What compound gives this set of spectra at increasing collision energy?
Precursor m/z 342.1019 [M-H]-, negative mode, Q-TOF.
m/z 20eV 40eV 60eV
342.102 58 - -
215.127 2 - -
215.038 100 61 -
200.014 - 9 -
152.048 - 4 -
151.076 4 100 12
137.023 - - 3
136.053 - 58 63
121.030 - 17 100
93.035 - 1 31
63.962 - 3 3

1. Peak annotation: 215.038 C9H11O4S-; 151.076 C9H11O2-; 136.053 C8H8O2-; 93.035 C6H5O-
2. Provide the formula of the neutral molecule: C15H21NO6S
3. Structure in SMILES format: COc1cc(C)c(S(=O)(=O)N2CCCCC2C(=O)O)cc1OC
